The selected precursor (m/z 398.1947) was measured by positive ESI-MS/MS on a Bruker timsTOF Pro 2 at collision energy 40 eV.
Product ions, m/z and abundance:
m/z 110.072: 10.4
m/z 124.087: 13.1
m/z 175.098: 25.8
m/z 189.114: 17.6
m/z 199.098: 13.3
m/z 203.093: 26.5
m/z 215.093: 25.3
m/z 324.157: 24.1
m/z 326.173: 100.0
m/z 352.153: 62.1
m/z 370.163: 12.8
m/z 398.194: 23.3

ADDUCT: [M+H]+
FORMULA: C19H23N7O3
GROUPS: ester; lactam; pyridine; piperazine; pyrazole
SMILES: CCOC(=O)c1cnc2c(c(C)nn2C)c1N1CCN(c2cnn(C)c2)C(=O)C1
